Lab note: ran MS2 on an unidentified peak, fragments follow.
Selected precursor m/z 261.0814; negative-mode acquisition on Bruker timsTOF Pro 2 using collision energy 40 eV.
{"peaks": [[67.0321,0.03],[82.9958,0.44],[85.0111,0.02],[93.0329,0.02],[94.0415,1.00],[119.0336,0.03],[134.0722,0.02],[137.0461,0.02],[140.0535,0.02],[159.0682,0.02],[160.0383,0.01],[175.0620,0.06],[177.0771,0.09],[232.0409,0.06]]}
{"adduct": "[M-H]-", "formula": "C12H14N4OS", "rdbe": "8", "smiles": "CCC(NC(=O)c1cncnc1N)c1cccs1"}
